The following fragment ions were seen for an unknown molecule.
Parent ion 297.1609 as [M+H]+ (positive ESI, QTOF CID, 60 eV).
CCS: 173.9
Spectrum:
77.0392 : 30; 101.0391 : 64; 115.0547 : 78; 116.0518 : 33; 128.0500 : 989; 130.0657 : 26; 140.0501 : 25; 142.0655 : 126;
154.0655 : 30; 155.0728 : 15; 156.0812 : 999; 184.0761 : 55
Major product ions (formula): 184.0761 C12H10NO+; 156.0812 C11H10N+; 142.0655 C10H8N+; 128.0500 C9H6N+; 116.0518 C8H6N+. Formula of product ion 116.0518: C8H6N+. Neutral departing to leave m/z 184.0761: C6H11NO. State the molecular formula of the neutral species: C18H20N2O2. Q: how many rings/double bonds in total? 10. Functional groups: amide, alcohol, benzene ring, pyridine, pyrrolidine. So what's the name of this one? 1-{7-hydroxy-5-azaspiro[2.4]heptan-5-yl}-3-(quinolin-2-yl)propan-1-one. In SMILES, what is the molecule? O=C(CCc1ccc2ccccc2n1)N1CC(O)C2(CC2)C1.
